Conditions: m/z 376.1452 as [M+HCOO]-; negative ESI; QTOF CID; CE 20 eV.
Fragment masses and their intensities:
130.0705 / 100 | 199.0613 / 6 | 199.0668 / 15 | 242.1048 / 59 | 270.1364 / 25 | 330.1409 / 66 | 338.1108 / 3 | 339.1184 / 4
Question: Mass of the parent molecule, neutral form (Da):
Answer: 331.1467
Question: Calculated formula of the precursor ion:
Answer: C17H22N5O3S-
Question: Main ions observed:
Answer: 330.1409 C16H20N5OS-; 242.1048 C12H12N5O-; 130.0705 C6H12NS-
Question: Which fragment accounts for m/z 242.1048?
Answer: C12H12N5O-
Question: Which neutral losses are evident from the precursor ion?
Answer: CH2O2 (formic acid from the adduct) to 330.1409
Question: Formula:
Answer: C16H21N5OS
Question: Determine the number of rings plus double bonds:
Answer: 9
Question: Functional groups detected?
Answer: urea, thioether, benzene ring
Question: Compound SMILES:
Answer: CCC1CN(C(=O)NCc2ccc(-n3cncn3)cc2)CCS1
